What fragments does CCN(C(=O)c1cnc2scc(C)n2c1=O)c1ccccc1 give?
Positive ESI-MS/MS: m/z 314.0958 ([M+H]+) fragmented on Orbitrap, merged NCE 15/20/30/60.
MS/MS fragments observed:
98.0057 3
125.0166 20 C5H5N2S+
143.0271 100
193.0066 74 C8H5N2O2S+
211.0172 92
314.0959 19 C16H16N3O2S+
